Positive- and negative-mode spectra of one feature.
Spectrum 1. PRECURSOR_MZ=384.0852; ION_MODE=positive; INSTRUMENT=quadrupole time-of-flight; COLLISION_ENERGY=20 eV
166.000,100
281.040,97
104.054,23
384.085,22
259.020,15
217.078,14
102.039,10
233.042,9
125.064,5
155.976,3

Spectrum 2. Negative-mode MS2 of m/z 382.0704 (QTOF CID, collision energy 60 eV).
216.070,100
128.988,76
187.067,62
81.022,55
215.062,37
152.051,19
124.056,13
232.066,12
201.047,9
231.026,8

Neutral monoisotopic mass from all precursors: 383.0779 from 384.0852 as [M+H]+; 383.0777 from 382.0704 as [M-H]-.
Formula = C16H18FN3O3S2
Fragments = from the [M+H]+ precursor, 281.040 C12H10FN2O3S+, 217.078 C12H10FN2O+, 166.000 C4H8NO2S2+, 104.054 C4H10NS+, 102.039 C4H8NS+
Smiles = Cc1ccc(F)cc1NC(=O)c1cc(S(=O)(=O)N2CCSCC2)c[nH]1
